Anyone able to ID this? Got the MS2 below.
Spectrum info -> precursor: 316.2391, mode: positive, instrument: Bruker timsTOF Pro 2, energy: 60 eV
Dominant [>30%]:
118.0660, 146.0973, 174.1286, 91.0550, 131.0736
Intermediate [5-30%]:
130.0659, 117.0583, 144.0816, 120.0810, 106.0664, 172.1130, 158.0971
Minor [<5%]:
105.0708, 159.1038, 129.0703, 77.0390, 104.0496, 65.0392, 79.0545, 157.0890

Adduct [M+H]+ -> M = 316.2391 - 1.0073 = 315.2318 Da
Filtering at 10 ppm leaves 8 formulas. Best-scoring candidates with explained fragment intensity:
C16H30FN3O2 -1.2 ppm, 3%
C19H29N3O +2.4 ppm, 99%
C17H34NO2P -2.8 ppm, 1%
C9H27F2N9O +3.7 ppm, 8%
C12H26FN9 +7.3 ppm, 33%
With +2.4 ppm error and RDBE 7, C19H29N3O fits the fragments better than the alternatives.
The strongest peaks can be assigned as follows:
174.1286 C12H16N+, loss of C7H14N2O
146.0973 C10H12N+, loss of C9H18N2O
131.0736 C9H9N+, loss of C10H21N2O
130.0659 C9H8N+, loss of C10H22N2O
118.0660 C8H8N+, loss of C11H22N2O
117.0583 C8H7N+, loss of C11H23N2O
91.0550 C7H7+, loss of C12H23N3O; benzyl/tropylium
Cleaved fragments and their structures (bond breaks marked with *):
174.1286 *Cc1ccccc1N1CCCCC1
118.0660 *c1ccccc1CN(*)C
117.0583 *c1ccccc1CN(*)C
91.0550 *Cc1ccccc1*
Formula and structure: C19H29N3O; CN(Cc1ccccc1N1CCCCC1)C(=O)NC1CCCC1
